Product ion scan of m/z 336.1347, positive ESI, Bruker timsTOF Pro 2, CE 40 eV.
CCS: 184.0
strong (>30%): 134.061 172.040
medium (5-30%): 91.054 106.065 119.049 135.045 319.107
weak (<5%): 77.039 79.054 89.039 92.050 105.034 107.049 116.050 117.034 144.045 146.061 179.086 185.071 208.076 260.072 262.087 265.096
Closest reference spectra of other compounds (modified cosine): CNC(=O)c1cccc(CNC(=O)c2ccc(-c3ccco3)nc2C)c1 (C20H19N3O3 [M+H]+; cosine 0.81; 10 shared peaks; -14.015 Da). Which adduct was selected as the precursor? [M+H]+. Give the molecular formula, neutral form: C19H17N3O3. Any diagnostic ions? 91.054 = benzyl/tropylium, 77.039 = phenyl. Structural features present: amide; benzene ring. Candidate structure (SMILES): c1cc(-c2cnco2)ccc1C(=O)N(C)Cc1cccc(C(N)=O)c1.
